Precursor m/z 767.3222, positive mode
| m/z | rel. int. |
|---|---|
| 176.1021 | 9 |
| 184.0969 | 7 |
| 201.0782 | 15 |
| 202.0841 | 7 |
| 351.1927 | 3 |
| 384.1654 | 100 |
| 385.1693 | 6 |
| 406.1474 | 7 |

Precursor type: [2M+H]+
Give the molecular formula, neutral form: C17H20F3N5O2
Molecular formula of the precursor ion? C34H41F6N10O4+
Structural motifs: urea; benzene ring; trifluoromethyl
Known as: 1-[4-(1-methyl-1H-1,2,4-triazol-3-yl)phenyl]-3-[1,1,1-trifluoro-3-(oxolan-2-yl)propan-2-yl]urea
Propose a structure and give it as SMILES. c1(-c2ncn(C)n2)ccc(NC(=O)NC(CC2CCCO2)C(F)(F)F)cc1
Which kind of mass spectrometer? Bruker timsTOF Pro 2
CE: stepped 20/40/60 eV
Collision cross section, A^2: 262.3
